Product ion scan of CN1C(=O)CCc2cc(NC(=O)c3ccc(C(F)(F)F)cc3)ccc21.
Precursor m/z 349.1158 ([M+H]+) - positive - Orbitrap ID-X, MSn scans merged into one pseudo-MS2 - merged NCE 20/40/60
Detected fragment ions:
mz[75.0040]=3
mz[75.0228]=15 [C6H3+]
mz[95.0291]=5
mz[113.0396]=10
mz[123.0352]=18
mz[125.0196]=10 [C7H3F2+]
mz[133.0758]=10 [C8H9N2+]
mz[145.0259]=100 [C7H4F3+]
mz[147.0915]=7 [C9H11N2+]
mz[161.0708]=7 [C9H9N2O+]
mz[173.0207]=80 [C8H4F3O+]
mz[173.0320]=20
mz[175.0865]=9 [C10H11N2O+]
mz[176.0944]=14 [C10H12N2O+]
mz[307.1052]=3 [C16H14F3N2O+]
mz[349.1154]=64 [C18H16F3N2O2+]
